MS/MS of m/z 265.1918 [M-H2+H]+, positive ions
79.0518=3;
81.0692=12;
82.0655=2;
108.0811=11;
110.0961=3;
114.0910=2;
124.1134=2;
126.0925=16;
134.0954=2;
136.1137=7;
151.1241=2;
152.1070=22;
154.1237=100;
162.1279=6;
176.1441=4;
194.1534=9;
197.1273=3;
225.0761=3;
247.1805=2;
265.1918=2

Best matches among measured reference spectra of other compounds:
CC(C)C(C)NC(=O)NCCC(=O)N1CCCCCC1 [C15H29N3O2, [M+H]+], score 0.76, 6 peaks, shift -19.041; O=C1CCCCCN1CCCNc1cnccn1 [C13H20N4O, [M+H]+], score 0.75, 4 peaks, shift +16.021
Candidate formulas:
C8H26N8S (+0.2 ppm), C15H26N2O2 (+2.8 ppm), C8H23FN8O (+8.6 ppm); 5 CHNOPSFCl formulas within 10 ppm
Suggest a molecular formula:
C15H26N2O2
Which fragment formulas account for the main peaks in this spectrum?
154.1237 C9H16NO+, 152.1070 C9H14NO+, 126.0925 C7H12NO+, 108.0811 C7H10N+, 81.0692 C6H9+
Q: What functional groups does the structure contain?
amide; alcohol; tertiary amine; pyrrolidine
Common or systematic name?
N-cyclopentyl-2-{4-hydroxy-octahydrocyclopenta[c]pyrrol-2-yl}propanamide
Identify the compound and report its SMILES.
CC(C(=O)NC1CCCC1)N1CC2CCC(O)C2C1
MS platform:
Bruker timsTOF Pro 2
CE:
40 eV
Collision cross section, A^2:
161.3
